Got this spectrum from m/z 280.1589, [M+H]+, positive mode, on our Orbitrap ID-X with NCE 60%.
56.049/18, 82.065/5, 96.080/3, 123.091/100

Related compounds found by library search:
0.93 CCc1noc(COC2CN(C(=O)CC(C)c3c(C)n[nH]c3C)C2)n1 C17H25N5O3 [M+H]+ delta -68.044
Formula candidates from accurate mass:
C13H21N5S (-0.5 ppm), C14H27Cl2N (-1.5 ppm), C12H25NO4S (+4.3 ppm); 7 CHNOPSFCl formulas within 5 ppm
Elemental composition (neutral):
C13H21N5S
Give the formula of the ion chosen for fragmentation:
C13H22N5S+
Compound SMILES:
Cc1nn(C)c(C)c1CNc1nc(C(C)(C)C)ns1
